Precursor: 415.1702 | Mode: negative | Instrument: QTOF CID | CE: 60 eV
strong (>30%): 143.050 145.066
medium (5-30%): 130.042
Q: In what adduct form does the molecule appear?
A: [M-H]-
Q: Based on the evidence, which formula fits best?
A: C22H28N2O4S
Q: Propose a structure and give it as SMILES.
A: CCN(CC)S(=O)(=O)c1cc(C(=O)NC2CCCc3c(O)cccc32)ccc1C
Q: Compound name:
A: 3-(diethylsulfamoyl)-N-(5-hydroxy-1,2,3,4-tetrahydronaphthalen-1-yl)-4-methylbenzamide
